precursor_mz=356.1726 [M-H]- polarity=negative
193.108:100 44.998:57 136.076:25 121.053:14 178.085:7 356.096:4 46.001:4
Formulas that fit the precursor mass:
C16H25F2N5S (0.0 ppm), C18H23N5O3 (-0.6 ppm), C13H24ClN9O (+1.8 ppm), C13H26F3N5OS (-3.2 ppm); 21 CHNOPSFCl formulas within 5 ppm
Best-fit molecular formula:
C18H23N5O3
Which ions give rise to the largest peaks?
178.085 C8H10N4O-; 121.053 C5H5N4-
Assigned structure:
COc1ccc(NC(=O)Nc2cnc(OC)nc2N2CCCC2)c(C)c1
Instrument:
Orbitrap ID-X
Collision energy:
15% (normalized)
